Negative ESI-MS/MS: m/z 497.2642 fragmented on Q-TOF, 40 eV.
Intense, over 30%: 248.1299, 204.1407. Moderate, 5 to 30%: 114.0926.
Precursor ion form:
[2M-H]-
What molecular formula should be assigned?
C14H19NO3
Which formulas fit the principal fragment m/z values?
248.1299 C14H18NO3-, 204.1407 C13H18NO-, 114.0926 C6H12NO-
What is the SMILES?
CC(C)C(C)C(=O)NCc1cccc(C(=O)O)c1
